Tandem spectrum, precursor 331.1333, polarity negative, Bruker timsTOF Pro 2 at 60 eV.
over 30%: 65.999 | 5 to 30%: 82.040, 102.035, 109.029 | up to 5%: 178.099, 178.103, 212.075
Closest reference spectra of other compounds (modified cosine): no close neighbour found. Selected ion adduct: [M-H]-. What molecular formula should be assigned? C17H21ClN4O. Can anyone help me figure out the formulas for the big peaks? 102.035 C7H4N-; 82.040 C3H4N3-. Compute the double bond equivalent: 9. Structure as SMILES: Cc1n[nH]nc1C(=O)NC(c1cccc(Cl)c1)C1CCCCC1.
